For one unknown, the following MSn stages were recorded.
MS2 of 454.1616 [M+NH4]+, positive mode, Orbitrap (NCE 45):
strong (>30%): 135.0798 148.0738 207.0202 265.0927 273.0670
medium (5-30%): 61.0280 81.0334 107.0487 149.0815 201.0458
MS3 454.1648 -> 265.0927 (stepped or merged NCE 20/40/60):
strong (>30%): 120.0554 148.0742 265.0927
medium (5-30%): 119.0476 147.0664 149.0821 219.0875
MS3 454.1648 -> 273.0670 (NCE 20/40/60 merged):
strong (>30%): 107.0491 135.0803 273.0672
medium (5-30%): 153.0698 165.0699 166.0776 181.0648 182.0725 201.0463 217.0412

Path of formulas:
C22H29ClNO7+ -(C6H15NO5)-> C16H14ClO2+
- Elemental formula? C22H25ClO7
- Annotated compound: Ertugliflozin
- Assigned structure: CCOc1ccc(Cc2cc(C34OCC(CO)(O3)C(O)C(O)C4O)ccc2Cl)cc1
